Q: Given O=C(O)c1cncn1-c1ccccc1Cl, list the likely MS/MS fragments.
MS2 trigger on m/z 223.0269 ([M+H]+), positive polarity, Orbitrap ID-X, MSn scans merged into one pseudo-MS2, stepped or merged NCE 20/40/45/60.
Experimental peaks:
BIG PEAKS (above 30% of base peak): 89.0386 90.0464 117.0574 122.9995 150.0105 223.0267 [C10H8ClN2O2+]
MID-SIZE PEAKS (5-30%): 63.0229 72.9839 75.0228 [C6H3+] 88.0307 130.0399 138.0104 179.0370 [C9H8ClN2+]
SMALL PEAKS (below 5%): 96.9839 114.0338 120.0443
